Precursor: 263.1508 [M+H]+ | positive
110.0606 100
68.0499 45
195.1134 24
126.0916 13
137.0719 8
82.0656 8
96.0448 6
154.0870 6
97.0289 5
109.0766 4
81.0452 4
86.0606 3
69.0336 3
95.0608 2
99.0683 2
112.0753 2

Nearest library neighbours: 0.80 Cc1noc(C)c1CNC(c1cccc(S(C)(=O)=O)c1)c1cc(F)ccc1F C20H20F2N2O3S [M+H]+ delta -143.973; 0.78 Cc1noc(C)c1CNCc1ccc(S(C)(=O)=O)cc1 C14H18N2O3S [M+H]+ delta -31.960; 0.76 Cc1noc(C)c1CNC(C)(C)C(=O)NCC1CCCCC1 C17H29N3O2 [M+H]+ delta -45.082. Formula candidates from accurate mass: C13H18N4O2 (+2.1 ppm), C11H23N2O3P (-4.2 ppm), C12H23ClN2O2 (-4.9 ppm), C12H22O6 (+7.2 ppm); 8 CHNOPSFCl formulas within 10 ppm. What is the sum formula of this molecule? C13H18N4O2. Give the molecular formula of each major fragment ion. 195.1134 C10H15N2O2+; 110.0606 C6H8NO+; 68.0499 C4H6N+. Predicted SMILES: Cc1noc(C)c1CC(=O)NC(C)Cn1cccn1. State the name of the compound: 2-(3,5-dimethyl-1,2-oxazol-4-yl)-N-[1-(1H-pyrazol-1-yl)propan-2-yl]acetamide. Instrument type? Bruker timsTOF Pro 2. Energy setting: 40 eV. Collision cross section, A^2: 160.6.
